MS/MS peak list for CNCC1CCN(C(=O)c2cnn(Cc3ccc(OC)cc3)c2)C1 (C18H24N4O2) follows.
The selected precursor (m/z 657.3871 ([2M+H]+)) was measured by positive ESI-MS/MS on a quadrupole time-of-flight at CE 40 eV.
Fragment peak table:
+++ (> 30 %): 329.1978
++ (5–30 %): 121.0649	141.1031	215.0821
CCS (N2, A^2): 251.3
